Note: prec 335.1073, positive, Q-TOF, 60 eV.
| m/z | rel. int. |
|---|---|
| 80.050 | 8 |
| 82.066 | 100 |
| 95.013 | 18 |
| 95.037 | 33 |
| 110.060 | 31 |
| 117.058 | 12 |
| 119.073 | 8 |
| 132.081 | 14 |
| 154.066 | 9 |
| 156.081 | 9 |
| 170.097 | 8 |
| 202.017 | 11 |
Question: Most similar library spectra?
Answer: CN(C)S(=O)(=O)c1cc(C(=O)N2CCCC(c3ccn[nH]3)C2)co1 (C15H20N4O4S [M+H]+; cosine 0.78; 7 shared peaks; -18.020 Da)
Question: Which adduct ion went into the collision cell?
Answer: [M+H]+
Question: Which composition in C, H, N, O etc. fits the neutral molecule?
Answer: C16H18N2O4S
Question: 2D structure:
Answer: c1c(C(=O)N2CCc3cccc(C)c32)coc1S(=O)(=O)N(C)C
